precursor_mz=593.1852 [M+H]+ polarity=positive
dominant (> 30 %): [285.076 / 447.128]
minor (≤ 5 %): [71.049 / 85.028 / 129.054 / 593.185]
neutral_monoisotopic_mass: 592.1792. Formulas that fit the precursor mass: C23H34FN4O9PS (+1.9 ppm), C28H32O14 (-2.2 ppm), C23H29ClF4N8O2S (+3.4 ppm), C21H38ClFN4O8S2 (-4.1 ppm), C31H31ClFN4O3P (-4.6 ppm); 418 CHNOPSFCl formulas within 5 ppm. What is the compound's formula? C28H32O14. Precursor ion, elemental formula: C28H33O14+. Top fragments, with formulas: 447.128 C22H23O10+, 285.076 C16H13O5+, 129.054 C6H9O3+, 85.028 C4H5O2+. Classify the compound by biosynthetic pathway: Shikimates and Phenylpropanoids / Flavonoids. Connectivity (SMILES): COc1ccc(-c2cc(=O)c3c(O)cc(OC4OC(COC5OC(C)C(O)C(O)C5O)C(O)C(O)C4O)cc3o2)cc1. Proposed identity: Linarin. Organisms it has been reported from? Buddleja officinalis, Cirsium japonicum, among others. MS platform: Orbitrap ID-X. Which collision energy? NCE 20%.
